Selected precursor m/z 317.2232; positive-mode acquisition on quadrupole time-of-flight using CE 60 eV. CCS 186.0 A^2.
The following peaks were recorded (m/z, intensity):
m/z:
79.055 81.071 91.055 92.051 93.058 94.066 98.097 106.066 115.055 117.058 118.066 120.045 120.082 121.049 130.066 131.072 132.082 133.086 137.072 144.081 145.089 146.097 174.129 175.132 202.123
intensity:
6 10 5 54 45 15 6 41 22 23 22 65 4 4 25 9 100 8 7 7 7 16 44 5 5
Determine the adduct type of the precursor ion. [M+H]+. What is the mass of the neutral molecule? 316.2151. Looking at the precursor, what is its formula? C19H29N2O2+. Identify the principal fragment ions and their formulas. 132.082 C9H10N+, 120.045 C7H6NO+, 92.051 C6H6N+. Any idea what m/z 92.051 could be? C6H6N+. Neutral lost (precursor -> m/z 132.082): C10H19NO2. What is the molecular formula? C19H28N2O2. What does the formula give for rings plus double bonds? 7. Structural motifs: amide, alcohol, pyridine. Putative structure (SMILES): O=C(NC1CCCCC1O)C(c1cccnc1)C1CCCCC1.
